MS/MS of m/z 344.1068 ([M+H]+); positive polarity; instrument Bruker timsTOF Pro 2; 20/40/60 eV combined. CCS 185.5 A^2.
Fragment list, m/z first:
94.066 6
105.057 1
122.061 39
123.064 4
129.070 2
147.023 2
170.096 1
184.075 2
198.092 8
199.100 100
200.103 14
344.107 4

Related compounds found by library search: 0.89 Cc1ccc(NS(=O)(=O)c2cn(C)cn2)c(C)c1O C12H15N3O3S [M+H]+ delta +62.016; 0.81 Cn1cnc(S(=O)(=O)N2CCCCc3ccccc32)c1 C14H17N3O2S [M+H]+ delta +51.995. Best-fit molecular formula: C17H17N3O3S. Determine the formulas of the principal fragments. 199.100 C13H13NO+, 198.092 C13H12NO+, 122.061 C7H8NO+. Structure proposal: CN(c1ccc(Oc2ccccc2)cc1)S(=O)(=O)c1cn(C)cn1.
